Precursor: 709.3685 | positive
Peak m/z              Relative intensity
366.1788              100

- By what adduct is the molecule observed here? [2M+Na]+
- What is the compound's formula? C19H25N3O3
- Top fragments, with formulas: 366.1788 C19H25N3NaO3+
- Which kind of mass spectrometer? Bruker timsTOF Pro 2
- Which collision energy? 20 eV
- Collision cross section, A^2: 260.9
